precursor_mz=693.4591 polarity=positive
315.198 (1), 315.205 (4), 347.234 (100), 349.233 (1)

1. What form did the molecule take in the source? [2M+H]+
2. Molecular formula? C20H30N2O3
3. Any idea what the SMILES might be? COC1(CNC(=O)NC2c3ccccc3CCC2(C)C)CCOCC1
4. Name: 1-(2,2-dimethyl-1,2,3,4-tetrahydronaphthalen-1-yl)-3-[(4-methoxyoxan-4-yl)methyl]urea
5. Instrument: Bruker timsTOF Pro 2
6. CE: 20 eV
7. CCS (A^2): 266.0
